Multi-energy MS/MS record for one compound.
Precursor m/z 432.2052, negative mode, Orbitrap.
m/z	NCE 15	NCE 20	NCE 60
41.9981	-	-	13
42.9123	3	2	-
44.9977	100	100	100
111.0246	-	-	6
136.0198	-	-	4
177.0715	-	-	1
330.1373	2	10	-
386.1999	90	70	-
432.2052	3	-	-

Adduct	[M+HCOO]-
Fragments	386.1999 C20H25FN5O2-; 41.9981 CNO-
Formula	C20H26FN5O2
Smiles	CC1(C)CC(NC(=O)N2CCC(Cn3ccnn3)CC2)c2ccc(F)cc2O1
